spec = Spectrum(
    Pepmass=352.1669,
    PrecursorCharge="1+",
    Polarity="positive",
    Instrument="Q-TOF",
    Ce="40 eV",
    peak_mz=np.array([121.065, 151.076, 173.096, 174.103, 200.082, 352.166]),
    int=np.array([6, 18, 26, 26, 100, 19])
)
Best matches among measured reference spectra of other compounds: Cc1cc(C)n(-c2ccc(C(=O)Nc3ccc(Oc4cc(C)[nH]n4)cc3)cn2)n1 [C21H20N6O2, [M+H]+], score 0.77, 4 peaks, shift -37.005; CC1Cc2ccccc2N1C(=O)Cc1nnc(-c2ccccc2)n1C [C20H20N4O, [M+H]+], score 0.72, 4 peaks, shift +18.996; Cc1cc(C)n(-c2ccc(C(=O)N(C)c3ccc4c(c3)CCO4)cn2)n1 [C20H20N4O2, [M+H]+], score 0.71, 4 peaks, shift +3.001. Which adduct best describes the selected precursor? [M+H]+. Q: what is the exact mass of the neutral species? 351.1583. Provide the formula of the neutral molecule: C20H21N3O3. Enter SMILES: COc1ccc(CC(=O)Nc2cccc(-c3nccn3C)c2)c(OC)c1. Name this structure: 2-(2,4-dimethoxyphenyl)-N-[3-(1-methyl-1H-imidazol-2-yl)phenyl]acetamide.
